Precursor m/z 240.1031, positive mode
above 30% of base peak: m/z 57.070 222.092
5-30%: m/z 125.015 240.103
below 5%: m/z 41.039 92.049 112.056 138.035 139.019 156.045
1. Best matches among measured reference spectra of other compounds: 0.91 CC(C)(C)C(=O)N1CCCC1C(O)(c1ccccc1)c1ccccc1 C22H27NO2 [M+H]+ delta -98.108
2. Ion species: [M+H]+
3. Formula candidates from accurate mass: C12H14FNO3 (+0.2 ppm), C8H13N7S (+2.1 ppm), C9H15F2NO4 (-4.6 ppm); 8 CHNOPSFCl formulas within 5 ppm
4. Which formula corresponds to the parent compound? C12H14FNO3
5. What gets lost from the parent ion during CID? H2O (water) to 222.092
6. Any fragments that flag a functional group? 57.070 = butyl cation
7. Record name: 5-(2,2-dimethylpropanamido)-2-fluorobenzoic acid
8. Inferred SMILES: CC(C)(C)C(=O)Nc1ccc(F)c(C(=O)O)c1
9. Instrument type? Orbitrap ID-X
10. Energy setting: 30% (normalized)
